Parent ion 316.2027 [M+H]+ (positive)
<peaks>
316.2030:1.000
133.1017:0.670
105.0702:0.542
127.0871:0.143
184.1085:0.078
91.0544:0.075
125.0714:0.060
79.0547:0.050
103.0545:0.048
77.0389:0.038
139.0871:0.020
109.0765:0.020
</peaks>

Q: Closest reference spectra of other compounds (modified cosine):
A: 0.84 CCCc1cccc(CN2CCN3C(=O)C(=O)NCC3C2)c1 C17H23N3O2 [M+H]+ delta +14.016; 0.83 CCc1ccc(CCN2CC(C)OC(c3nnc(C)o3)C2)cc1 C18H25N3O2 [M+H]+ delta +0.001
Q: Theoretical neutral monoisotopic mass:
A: 315.1947
Q: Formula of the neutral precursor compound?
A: C18H25N3O2
Q: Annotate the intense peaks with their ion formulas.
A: 184.1085 C8H14N3O2+; 133.1017 C10H13+; 127.0871 C6H11N2O+; 125.0714 C6H9N2O+; 105.0702 C8H9+; 103.0545 C8H7+; 91.0544 C7H7+; 79.0547 C6H7+
Q: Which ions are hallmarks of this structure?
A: 91.0544 = benzyl/tropylium, 77.0389 = phenyl
Q: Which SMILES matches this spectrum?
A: O(CC(=O)NC(C)c1ccc(CC)cc1)c1c(C)nn(C)c1C
Q: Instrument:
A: Bruker timsTOF Pro 2
Q: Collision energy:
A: stepped 20/40/60 eV
Q: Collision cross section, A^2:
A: 177.3
